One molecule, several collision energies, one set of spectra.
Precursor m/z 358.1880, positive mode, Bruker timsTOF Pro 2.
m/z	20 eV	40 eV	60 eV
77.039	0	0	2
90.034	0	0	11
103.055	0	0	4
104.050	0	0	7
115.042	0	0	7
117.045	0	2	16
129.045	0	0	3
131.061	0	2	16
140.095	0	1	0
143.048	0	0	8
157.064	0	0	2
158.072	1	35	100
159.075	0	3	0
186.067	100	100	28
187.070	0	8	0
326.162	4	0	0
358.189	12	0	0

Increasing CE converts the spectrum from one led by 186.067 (C10H8N3O+) to one led by 158.072 (C9H8N3+).
adduct: [M+H]+
fragments: 186.067 C10H8N3O+; 158.072 C9H8N3+; 90.034 C6H4N+
formula: C18H23N5O3
smiles: COCCN1CCCN(C(=O)c2ccc(-c3ncn(C)n3)cc2)CC1=O
